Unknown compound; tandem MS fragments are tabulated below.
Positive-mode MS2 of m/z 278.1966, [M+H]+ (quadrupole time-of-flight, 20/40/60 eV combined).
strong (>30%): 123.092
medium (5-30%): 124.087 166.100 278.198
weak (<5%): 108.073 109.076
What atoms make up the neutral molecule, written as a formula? C14H23N5O. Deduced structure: c1(CC(C)(C)C)nnc(NCc2c(C)nn(C)c2C)o1. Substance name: 5-(2,2-dimethylpropyl)-N-[(1,3,5-trimethyl-1H-pyrazol-4-yl)methyl]-1,3,4-oxadiazol-2-amine.
